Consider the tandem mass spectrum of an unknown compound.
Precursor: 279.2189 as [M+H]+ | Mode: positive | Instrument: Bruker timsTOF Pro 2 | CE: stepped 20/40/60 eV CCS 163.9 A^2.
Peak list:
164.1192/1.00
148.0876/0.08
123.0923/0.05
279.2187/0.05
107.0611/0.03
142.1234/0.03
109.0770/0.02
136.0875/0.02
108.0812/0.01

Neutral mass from [M+H]+: 279.2189 - 1.0073 = 278.2116 Da.
We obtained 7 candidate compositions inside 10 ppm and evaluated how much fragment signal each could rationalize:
C12H27FN4O2 -0.6 ppm, 2%
C13H31N2O2P -2.5 ppm, 91%
C14H31ClN2O -3.1 ppm, 89%
C15H26N4O +3.5 ppm, 100%
C8H23FN10 +9.0 ppm, 83%
Scoring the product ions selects C15H26N4O (mass error +3.5 ppm, RDBE 5).
Annotated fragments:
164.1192 C9H14N3+, loss of C6H13NO
148.0876 C8H10N3+, loss of C7H17NO
123.0923 C7H11N2+, loss of C8H16N2O
Each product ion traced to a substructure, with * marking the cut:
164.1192 *CCN(C)c1nc(C)cc(C)n1
148.0876 *CN(C)c1nc(C)cc(C)n1
So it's Cc1cc(C)nc(N(C)CCN2CCOC(C)(C)C2)n1, which fits C15H26N4O.
